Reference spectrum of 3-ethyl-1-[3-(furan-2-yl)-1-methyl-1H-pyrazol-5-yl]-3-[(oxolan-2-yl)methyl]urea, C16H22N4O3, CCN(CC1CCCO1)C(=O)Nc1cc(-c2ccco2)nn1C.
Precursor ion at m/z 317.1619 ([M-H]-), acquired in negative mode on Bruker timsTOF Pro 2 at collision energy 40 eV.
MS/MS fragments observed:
> 126.0931 | 15
> 128.1080 | 27
> 134.0717 | 3
> 147.0429 | 42
> 148.0514 | 3
> 162.0675 | 100
> 188.0467 | 22
Ion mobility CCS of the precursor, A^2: 182.7
